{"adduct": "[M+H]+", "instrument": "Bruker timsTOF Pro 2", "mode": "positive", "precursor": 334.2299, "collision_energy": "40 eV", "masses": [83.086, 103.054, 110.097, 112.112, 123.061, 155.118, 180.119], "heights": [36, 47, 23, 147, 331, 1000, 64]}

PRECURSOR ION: C19H29FN3O+
FRAGMENTS: 155.118 C8H15N2O+; 123.061 C8H8F+; 112.112 C7H14N+
FORMULA: C19H28FN3O
GROUPS: secondary amine; urea; benzene ring; piperidine; aryl fluoride
SMILES: N(CCc1ccc(F)cc1)(C(=O)NCC1(C)CCNCC1)C1CC1
